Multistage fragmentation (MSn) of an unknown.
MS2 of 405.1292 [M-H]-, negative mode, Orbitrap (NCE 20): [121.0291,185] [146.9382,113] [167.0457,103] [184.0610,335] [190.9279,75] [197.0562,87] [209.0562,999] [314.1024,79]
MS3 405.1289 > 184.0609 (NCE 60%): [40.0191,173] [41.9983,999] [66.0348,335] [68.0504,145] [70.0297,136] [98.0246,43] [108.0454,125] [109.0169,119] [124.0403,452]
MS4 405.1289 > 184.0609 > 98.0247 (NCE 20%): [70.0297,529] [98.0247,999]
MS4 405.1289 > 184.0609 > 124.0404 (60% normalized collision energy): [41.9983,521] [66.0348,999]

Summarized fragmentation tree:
C19H21N2O8- -(C11H11NO4)-> C8H10NO4- -(C4H6O2)-> C4H4NO2-
C19H21N2O8- -(C11H11NO4)-> C8H10NO4- -(C2H4O2)-> C6H6NO2-
MolecularFormula:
C19H22N2O8
Annotation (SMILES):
C=C1CCOC2(C(O)C(C)(O)COC(=O)c3ccccc3)NC(=O)C1(O)NC2=O
Assigned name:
Bicyclomycin benzoate
